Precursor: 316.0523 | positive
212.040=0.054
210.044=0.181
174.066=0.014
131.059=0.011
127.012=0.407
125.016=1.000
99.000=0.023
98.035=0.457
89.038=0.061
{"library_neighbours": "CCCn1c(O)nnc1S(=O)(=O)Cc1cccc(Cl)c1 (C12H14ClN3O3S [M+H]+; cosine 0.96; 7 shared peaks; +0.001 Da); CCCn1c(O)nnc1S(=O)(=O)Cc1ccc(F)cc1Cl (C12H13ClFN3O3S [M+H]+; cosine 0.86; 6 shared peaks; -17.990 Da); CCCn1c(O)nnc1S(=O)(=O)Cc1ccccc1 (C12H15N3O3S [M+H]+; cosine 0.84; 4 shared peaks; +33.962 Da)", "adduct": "[M+H]+", "formula": "C12H14ClN3O3S", "fragments": "125.016 C7H6Cl+, 98.035 C3H4N3O+, 89.038 C7H5+", "diagnostic_ions": "125.016 = chlorobenzyl", "name": "5-[(4-chlorophenyl)methanesulfonyl]-4-propyl-4H-1,2,4-triazol-3-ol", "smiles": "CCCn1c(O)nnc1S(=O)(=O)Cc1ccc(Cl)cc1", "instrument": "Bruker timsTOF Pro 2", "collision_energy": "40 eV", "ccs": "164.8"}
